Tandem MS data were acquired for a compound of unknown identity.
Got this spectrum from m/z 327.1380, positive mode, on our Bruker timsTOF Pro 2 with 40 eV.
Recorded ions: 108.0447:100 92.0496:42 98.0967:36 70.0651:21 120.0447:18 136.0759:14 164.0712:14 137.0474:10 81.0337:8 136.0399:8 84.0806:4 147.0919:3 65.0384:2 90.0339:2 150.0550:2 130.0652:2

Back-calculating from [M+H]+, 327.1380 - 1.0073 yields a neutral mass of 326.1307 Da.
53 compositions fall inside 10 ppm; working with C15H22N2O4S (+2.1 ppm; RDBE 6).
The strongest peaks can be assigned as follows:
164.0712 C9H10NO2+, loss of C6H13NO2S
136.0759 C8H10NO+, loss of C7H13NO3S
120.0447 C7H6NO+, loss of C8H17NO3S
108.0447 C6H6NO+, loss of C9H17NO3S
98.0967 C6H12N+, loss of C9H11NO4S
92.0496 C6H6N+, loss of C9H17NO4S
70.0651 C4H8N+, loss of C11H15NO4S
Observed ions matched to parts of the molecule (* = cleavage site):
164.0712 *Nc1ccc(C(=O)OCC)cc1
120.0447 *Nc1ccc(C(*)=O)cc1
98.0967 *N1CCCCCC1
92.0496 *Nc1ccc(*)cc1
Spectrum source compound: CCOC(=O)c1ccc(NS(=O)(=O)N2CCCCCC2)cc1, C15H22N2O4S.
